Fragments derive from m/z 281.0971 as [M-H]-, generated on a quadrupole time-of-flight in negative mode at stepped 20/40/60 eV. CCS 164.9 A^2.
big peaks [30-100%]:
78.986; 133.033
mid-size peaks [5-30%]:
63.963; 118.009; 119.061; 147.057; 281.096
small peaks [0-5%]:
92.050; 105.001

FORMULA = C13H18N2O3S
SMILES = Cc1cnccc1CNC(=O)C1(S(C)(=O)=O)CCC1
